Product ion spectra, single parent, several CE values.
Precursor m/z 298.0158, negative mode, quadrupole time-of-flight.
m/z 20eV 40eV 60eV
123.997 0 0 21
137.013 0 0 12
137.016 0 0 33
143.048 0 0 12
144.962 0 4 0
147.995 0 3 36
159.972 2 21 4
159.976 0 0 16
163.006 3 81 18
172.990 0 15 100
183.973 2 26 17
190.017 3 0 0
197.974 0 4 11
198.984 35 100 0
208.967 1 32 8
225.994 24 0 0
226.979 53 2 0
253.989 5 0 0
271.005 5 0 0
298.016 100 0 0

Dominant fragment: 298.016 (C12H10Cl2N3O2-) at low energy, 172.990 (C9H2ClN2-) at high energy.
Which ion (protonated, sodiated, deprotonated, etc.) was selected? [M-H]-. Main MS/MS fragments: 225.994 C9H6Cl2N3-; 208.967 C9H3Cl2N2-; 172.990 C9H2ClN2-. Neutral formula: C12H11Cl2N3O2. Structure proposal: N(C(=O)C(C)O)c1cnn(-c2ccc(Cl)cc2Cl)c1.
